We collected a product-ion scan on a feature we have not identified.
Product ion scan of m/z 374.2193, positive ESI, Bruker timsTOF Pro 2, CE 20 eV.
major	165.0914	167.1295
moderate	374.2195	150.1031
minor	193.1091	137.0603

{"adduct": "[M+H]+", "formula": "C19H27N5O3", "smiles": "CCOc1cc(CNC(=O)NC2CCCn3nc(CC)nc32)ccc1OC"}
